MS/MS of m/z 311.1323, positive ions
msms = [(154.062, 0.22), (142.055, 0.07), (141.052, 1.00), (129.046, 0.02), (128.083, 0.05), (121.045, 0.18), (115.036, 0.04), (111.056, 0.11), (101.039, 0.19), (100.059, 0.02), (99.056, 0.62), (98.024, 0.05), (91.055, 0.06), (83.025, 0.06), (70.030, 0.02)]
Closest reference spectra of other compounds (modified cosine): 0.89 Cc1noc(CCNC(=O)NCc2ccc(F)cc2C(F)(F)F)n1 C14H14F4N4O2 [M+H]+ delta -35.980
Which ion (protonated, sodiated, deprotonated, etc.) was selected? [M+H]+
Candidate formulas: C17H18N4S (-0.6 ppm), C14H16F2N4O2 (+2.9 ppm), C12H22O9 (-4.4 ppm), C9H14F4N8 (-8.8 ppm); 36 CHNOPSFCl formulas within 10 ppm
Which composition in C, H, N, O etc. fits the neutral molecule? C14H16F2N4O2
Which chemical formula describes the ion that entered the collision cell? C14H17F2N4O2+
Assign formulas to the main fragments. 154.062 C6H8N3O2+; 141.052 C8H7F2+; 99.056 C4H7N2O+
Structural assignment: Cc1noc(CCNC(=O)NC(C)c2ccc(F)c(F)c2)n1
Identified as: 1-[1-(3,4-difluorophenyl)ethyl]-3-[2-(3-methyl-1,2,4-oxadiazol-5-yl)ethyl]urea
Which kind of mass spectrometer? Bruker timsTOF Pro 2
Which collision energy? 40 eV
Collision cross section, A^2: 169.5
